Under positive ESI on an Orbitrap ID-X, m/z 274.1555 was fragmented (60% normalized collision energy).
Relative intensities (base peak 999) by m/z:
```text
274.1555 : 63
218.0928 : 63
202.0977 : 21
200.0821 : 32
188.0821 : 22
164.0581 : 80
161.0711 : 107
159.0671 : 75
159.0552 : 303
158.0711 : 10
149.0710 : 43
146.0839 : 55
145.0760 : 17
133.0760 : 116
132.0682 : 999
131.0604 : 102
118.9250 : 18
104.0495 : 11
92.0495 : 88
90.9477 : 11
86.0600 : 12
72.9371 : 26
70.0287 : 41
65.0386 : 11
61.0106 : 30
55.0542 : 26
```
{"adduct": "[M+H]+", "formula": "C15H19N3O2", "groups": "amide; benzene ring; morpholine; imidazole", "smiles": "CCC1COCCN1C(=O)c1ccc2c(c1)ncn2C"}
